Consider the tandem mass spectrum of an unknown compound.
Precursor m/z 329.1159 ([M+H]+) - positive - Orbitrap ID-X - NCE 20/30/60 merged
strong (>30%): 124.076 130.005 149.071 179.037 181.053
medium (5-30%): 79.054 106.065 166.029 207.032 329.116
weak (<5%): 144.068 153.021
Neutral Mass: 328.1091
Precursor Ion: C17H18ClN4O+
Fragments: 207.032 C10H8ClN2O+, 181.053 C9H10ClN2+, 179.037 C9H8ClN2+, 149.071 C8H9N2O+, 144.068 C9H8N2+, 106.065 C7H8N+
Formula: C17H17ClN4O
Rdbe: 11
Groups: amide, pyridine, imidazole, aryl chloride
Smiles: CCc1nc2ccc(Cl)cn2c1C(=O)NCc1cc(C)ccn1
